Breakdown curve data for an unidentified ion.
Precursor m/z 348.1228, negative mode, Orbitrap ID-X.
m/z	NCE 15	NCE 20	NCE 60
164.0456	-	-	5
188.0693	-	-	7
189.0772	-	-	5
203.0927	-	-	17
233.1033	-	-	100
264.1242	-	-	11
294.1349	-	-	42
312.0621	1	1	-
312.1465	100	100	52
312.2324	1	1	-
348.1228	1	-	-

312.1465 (C16H18N5O2-) dominates at low energy and 233.1033 (C11H13N4O2-) at high energy.
- Adduct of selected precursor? [M+Cl]-
- Assign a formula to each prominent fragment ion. 312.1465 C16H18N5O2-, 294.1349 C16H16N5O-, 233.1033 C11H13N4O2-
- Formula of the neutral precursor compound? C16H19N5O2
- Which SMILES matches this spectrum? C1COCCN1c1nc(C)c(NC(=O)c2ccncc2)c(C)n1
